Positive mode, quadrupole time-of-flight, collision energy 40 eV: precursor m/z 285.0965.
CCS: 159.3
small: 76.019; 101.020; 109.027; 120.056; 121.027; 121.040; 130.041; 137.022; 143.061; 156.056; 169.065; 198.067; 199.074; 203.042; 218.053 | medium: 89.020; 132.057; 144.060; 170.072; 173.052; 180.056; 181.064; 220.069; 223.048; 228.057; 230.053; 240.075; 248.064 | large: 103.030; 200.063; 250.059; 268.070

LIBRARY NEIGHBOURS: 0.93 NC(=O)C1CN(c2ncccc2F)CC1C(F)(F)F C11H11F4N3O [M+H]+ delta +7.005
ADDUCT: [M+H]+
CANDIDATE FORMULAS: C12H11F3N4O (+2.6 ppm), C11H16ClF3N2O (-3.9 ppm), C9H12N6O5 (+8.1 ppm), C9H15F3N4OS (-9.3 ppm); 34 CHNOPSFCl formulas within 10 ppm
FORMULA: C12H11F3N4O
GROUPS: amide; nitrile; pyridine; pyrrolidine; trifluoromethyl
SMILES: N#Cc1ccnc(N2CC(C(N)=O)C(C(F)(F)F)C2)c1
